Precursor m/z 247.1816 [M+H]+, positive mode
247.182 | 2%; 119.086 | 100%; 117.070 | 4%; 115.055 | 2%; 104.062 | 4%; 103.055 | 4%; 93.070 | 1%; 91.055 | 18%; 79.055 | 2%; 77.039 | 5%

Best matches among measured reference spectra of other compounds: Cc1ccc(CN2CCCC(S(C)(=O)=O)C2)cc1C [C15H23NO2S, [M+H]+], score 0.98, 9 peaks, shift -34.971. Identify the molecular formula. C15H22N2O. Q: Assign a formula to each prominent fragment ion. 119.086 C9H11+, 91.055 C7H7+, 77.039 C6H5+. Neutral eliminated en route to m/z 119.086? C6H12N2O. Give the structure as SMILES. Cc1ccc(CNC2CCCCNC2=O)c(C)c1. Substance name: 3-{[(2,4-dimethylphenyl)methyl]amino}azepan-2-one. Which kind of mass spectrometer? Bruker timsTOF Pro 2. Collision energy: stepped 20/40/60 eV.
